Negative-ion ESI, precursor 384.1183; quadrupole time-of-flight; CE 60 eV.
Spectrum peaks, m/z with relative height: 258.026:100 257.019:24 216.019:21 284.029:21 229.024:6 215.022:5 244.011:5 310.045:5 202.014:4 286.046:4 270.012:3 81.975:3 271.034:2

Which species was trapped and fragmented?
[M-H]-
What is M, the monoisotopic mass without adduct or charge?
385.1260
Top-ranked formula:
C20H20FN3O2S
What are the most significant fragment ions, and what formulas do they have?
258.026 C13H7FN2OS-, 257.019 C13H6FN2OS-, 229.024 C12H6FN2S-
What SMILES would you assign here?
O=c1[nH]c(CN2CCOC3CCCC32)nc2cc(-c3ccc(F)cc3)sc12
